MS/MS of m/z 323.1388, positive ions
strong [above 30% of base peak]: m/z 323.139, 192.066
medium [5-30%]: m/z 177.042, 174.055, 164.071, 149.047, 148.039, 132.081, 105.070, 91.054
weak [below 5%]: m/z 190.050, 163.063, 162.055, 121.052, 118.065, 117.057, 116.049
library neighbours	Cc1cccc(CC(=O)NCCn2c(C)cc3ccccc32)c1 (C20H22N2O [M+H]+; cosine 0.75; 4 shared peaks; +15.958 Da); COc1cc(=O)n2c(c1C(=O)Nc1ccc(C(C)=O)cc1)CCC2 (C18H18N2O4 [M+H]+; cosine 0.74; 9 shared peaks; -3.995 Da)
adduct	[M+H]+
neutral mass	322.1317
formula	C19H18N2O3
precursor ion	C19H19N2O3+
fragments	192.066 C10H10NO3+; 177.042 C9H7NO3+; 174.055 C10H8NO2+; 148.039 C8H6NO2+; 132.081 C9H10N+
smiles	COc1ccc2c(c1OC)C(=O)N1N=C(c3ccc(C)cc3)CC21
instrument	Orbitrap ID-X
collision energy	merged NCE 20/45/60
